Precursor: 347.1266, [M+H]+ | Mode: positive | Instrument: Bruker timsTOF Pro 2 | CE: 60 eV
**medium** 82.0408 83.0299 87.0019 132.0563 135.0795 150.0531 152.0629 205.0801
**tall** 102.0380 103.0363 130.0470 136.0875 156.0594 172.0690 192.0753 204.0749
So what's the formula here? C13H17F3N6S
Best-matching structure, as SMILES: CC(C)c1nsc(NCc2nnc3n2CCC(C(F)(F)F)C3)n1
